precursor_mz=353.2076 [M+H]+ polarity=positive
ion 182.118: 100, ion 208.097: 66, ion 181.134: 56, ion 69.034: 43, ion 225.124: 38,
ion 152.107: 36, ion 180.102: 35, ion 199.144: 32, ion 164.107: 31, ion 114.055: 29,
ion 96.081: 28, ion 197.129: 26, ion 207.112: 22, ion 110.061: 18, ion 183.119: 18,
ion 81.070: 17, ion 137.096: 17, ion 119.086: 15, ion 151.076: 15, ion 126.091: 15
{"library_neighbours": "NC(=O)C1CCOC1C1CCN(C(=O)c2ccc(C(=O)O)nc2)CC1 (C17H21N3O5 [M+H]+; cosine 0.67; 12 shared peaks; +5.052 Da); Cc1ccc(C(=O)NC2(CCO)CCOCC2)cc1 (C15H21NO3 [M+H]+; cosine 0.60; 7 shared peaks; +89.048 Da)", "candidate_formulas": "C11H28N8O3S (-0.5 ppm), C18H28N2O5 (+1.4 ppm), C12H26F2N8S (+9.7 ppm); 37 CHNOPSFCl formulas within 10 ppm", "formula": "C18H28N2O5", "rdbe": "6", "smiles": "NC(=O)C1CCOC1C1CCN(C(=O)C(C(=O)O)C2CCCC2)CC1", "name": "3-{4-[(2R,3S)-3-carbamoyloxolan-2-yl]piperidin-1-yl}-2-cyclopentyl-3-oxopropanoic acid", "instrument": "Bruker timsTOF Pro 2", "collision_energy": "40 eV", "ccs": "184.8"}
